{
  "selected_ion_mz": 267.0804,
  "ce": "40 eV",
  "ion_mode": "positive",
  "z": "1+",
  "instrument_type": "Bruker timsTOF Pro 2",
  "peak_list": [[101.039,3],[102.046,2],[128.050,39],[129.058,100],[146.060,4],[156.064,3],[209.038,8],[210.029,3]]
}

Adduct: [M+H]+. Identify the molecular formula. C12H14N2O3S. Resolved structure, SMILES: CC(O)CNS(=O)(=O)c1cccc2ccncc12.
